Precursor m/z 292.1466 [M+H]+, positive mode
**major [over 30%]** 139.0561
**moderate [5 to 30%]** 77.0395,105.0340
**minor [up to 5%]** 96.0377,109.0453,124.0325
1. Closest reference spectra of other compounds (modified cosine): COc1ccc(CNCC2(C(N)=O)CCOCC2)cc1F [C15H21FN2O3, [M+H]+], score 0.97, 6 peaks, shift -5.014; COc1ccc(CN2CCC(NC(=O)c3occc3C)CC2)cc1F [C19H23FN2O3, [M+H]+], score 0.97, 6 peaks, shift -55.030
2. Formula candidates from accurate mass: C15H18FN3O2 (+3.5 ppm), C8H15F2N9O (+8.8 ppm), C10H21N5O3S (+9.7 ppm), C13H26NO2PS (-9.8 ppm); 21 CHNOPSFCl formulas within 10 ppm
3. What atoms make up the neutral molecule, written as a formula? C15H18FN3O2
4. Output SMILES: COc1ccc(CN2CCC(c3nc(C)no3)C2)cc1F
5. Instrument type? Bruker timsTOF Pro 2
6. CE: 40 eV
7. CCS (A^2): 168.5
